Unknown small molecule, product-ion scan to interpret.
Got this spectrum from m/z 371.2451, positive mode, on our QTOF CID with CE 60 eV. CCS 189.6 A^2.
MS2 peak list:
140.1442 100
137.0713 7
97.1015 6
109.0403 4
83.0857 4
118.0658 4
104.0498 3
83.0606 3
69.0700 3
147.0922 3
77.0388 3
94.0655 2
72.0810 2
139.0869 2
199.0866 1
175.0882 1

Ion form [M+H]+; neutral M computed as 371.2451 - 1.0073 = 370.2378.
Formula: C21H30N4O2, +2.6 ppm, RDBE 9 (one of 36 candidates at 10 ppm).
Fragment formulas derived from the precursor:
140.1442 C9H18N+, loss of C12H13N3O2
109.0403 C5H5N2O+, loss of C16H26N2O
97.1015 C7H13+, loss of C14H18N4O2
83.0857 C6H11+, loss of C15H20N4O2
83.0606 C4H7N2+, loss of C17H24N2O2
The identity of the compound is CC(C(=O)Nc1c(C)n(C)n(-c2ccccc2)c1=O)N1CC(C)CC(C)C1, formula C21H30N4O2.
Caveat: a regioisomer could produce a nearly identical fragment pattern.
